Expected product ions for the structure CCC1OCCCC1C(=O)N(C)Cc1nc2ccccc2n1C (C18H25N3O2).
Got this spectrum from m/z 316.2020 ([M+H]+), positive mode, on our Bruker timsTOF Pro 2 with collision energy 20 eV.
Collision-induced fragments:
- tall, over 30%: 176.1188 [C10H14N3+], 316.2026 [C18H26N3O2+]
- medium, 5 to 30%: 113.0963 [C7H13O+], 145.0763 [C9H9N2+]
Collision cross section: 175.4
